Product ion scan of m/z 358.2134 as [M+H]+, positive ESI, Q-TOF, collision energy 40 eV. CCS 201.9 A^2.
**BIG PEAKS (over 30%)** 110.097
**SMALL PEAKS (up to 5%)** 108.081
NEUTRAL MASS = 357.2052
FORMULA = C20H27N3O3
FRAGMENTS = 110.097 C7H12N+
SMILES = c1cc(NC(=O)C23CCCN2CCC3)ccc1CC(=O)N1CCOCC1
